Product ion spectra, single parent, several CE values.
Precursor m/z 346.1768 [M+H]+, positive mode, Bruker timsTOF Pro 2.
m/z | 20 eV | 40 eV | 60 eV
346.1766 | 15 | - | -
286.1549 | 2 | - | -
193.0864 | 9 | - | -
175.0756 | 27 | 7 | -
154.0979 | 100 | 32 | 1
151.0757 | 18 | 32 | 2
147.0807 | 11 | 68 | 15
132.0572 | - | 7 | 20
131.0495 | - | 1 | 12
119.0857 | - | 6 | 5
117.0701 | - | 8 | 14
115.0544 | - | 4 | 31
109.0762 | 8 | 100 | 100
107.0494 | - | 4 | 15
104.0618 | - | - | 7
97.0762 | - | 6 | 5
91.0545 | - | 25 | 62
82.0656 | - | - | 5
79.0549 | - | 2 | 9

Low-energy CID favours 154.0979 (C7H12N3O+), whereas high-energy CID favours 109.0762 (C6H9N2+).
{"fragments": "175.0756 C11H11O2+, 154.0979 C7H12N3O+, 151.0757 C9H11O2+, 147.0807 C10H11O+, 132.0572 C7H6N3+, 131.0495 C9H7O+, 117.0701 C9H9+, 115.0544 C9H7+", "formula": "C18H23N3O4", "smiles": "COc1cccc(C(C)(CC(=O)O)NC(=O)Cn2nc(C)cc2C)c1"}
